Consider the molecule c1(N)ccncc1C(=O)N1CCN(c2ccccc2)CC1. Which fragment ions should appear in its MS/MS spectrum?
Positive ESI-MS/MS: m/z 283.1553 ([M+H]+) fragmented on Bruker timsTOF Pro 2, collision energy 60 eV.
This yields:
147.056 3
123.056 4
121.040 28
120.081 19
119.060 2
118.065 7
103.054 3
95.060 5
94.052 2
93.045 17
92.050 3
91.054 3
78.034 100
77.039 6
66.034 3
